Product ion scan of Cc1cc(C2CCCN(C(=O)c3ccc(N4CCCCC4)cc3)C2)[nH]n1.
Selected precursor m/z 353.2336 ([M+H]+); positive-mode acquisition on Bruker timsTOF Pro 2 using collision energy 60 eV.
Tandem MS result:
(77.0390, 5) C6H5+ / (91.0541, 7) / (92.0496, 6) C6H6N+ / (104.0503, 7) C7H6N+ / (117.0570, 4) C8H7N+ /
(118.0656, 8) C8H8N+ / (119.0730, 3) C8H9N+ / (130.0657, 5) C9H8N+ / (131.0733, 2) C9H9N+ / (132.0810, 20) C9H10N+ /
(144.0812, 2) C10H10N+ / (145.0884, 8) C10H11N+ / (158.0981, 3) C11H12N+ / (160.1122, 37) C11H14N+ / (188.1068, 100) C12H14NO+
